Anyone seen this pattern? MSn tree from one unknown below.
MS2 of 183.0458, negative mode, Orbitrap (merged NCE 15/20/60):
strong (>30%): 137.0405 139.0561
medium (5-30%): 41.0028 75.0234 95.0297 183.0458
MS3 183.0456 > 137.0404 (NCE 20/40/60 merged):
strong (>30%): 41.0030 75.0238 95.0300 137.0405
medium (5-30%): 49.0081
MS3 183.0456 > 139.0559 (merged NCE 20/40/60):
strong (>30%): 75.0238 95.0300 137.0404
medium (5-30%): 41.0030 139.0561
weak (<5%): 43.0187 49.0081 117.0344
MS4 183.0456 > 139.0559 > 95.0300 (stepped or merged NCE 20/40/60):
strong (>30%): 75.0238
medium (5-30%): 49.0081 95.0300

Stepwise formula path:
C9H8FO3- -(CH2O2)-> C8H6FO-
C9H8FO3- -(CO2)-> C8H8FO- -(C2H4O)-> C6H4F-
1. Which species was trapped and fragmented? [M-H]-
2. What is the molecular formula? C9H9FO3
3. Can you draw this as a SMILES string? CC(O)(C(=O)O)c1cccc(F)c1
